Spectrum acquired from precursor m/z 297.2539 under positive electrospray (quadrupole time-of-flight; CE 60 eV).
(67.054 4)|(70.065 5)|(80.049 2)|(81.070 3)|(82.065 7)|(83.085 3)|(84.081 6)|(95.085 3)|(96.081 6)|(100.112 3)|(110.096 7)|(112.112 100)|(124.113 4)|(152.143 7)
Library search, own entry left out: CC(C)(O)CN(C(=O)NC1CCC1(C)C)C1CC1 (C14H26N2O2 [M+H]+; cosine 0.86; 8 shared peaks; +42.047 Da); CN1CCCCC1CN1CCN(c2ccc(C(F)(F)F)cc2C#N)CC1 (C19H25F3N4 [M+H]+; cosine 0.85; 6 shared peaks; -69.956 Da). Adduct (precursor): [M+H]+. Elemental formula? C17H32N2O2. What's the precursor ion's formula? C17H33N2O2+. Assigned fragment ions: 152.143 C10H18N+, 112.112 C7H14N+, 110.096 C7H12N+, 96.081 C6H10N+, 82.065 C5H8N+. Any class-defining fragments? 84.081 = tetrahydropyridinium (piperidine type). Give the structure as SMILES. CC1CCCCN1CCC1CCN(C(=O)C(C)(C)O)CC1.
